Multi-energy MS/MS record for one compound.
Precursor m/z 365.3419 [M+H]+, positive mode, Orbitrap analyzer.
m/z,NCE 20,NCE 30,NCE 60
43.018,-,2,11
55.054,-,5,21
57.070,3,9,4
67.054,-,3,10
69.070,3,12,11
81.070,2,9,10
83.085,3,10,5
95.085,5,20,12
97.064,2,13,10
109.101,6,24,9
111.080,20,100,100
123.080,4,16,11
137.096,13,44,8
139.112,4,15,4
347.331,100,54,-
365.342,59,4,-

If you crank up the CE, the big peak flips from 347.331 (C24H43O+) to 111.080 (C7H11O+).
fragments	347.331 C24H43O+, 139.112 C9H15O+, 137.096 C9H13O+, 123.080 C8H11O+, 111.080 C7H11O+, 109.101 C8H13+, 97.064 C6H9O+, 95.085 C7H11+
formula	C24H44O2
smiles	CC1=C(CCCCCCCCCCCCCCCO)C(C)(C)CCC1=O
name	tCFA15
